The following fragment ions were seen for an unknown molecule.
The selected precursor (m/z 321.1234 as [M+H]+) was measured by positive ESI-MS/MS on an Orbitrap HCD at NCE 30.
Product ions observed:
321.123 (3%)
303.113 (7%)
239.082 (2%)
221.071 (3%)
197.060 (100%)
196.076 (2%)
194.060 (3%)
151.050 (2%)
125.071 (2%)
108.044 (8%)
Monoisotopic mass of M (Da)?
320.1161
Proposed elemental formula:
C19H16N2O3
What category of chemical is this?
Benzenoids > Benzene and substituted derivatives > Diphenylethers
Detected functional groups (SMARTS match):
amide; benzene ring; furan
Assigned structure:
o1c(C)ccc1C=NNC(=O)c1ccccc1Oc1ccccc1
